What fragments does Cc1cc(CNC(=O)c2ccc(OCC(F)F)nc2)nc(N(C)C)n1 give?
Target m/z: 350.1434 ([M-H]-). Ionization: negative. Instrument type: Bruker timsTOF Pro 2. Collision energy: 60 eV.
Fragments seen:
93.0221  100; 76.0185  49 (C5H2N-); 118.0329  10; 184.0855  8; 118.0287  8 (C7H4NO-); 191.0909  6; 138.0410  2
CCS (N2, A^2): 193.9
